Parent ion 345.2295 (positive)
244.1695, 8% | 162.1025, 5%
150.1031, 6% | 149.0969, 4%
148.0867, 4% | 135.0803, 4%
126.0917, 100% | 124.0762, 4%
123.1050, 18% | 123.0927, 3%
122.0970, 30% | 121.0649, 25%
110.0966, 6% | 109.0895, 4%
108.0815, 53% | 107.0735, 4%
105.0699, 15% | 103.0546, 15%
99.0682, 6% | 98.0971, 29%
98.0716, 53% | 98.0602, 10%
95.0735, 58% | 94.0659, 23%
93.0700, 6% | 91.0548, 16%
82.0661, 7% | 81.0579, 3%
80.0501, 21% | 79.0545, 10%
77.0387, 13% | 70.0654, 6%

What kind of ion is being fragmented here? [M+H]+
Which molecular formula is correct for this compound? C19H28N4O2
Looking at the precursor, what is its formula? C19H29N4O2+
Anything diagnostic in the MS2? 91.0548 = benzyl/tropylium
Structure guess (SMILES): CCc1cccc(OCCN2CCCC(O)(Cc3nncn3C)C2)c1
Instrument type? Bruker timsTOF Pro 2
CE: 60 eV
Collision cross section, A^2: 182.8
